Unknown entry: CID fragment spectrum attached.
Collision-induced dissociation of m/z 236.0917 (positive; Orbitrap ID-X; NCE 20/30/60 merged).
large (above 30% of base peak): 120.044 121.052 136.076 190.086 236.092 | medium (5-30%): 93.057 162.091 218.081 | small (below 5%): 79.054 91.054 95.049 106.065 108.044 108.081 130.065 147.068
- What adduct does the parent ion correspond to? [M+H]+
- what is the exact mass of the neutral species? 235.0845
- Which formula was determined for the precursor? C12H14NO4+
- Annotate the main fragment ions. 190.086 C11H12NO2+, 162.091 C10H12NO+, 136.076 C8H10NO+, 121.052 C7H7NO+, 120.044 C7H6NO+
- Which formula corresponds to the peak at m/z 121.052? C7H7NO+
- Determine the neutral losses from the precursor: CH2O2 (formic acid (or H2O + CO)) to 190.086
- Neutral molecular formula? C12H13NO4
- rdbe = 7
- Please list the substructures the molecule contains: carboxylic acid, lactam, methoxy, benzene ring
- Structure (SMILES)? COc1ccccc1N1CC(C(=O)O)CC1=O
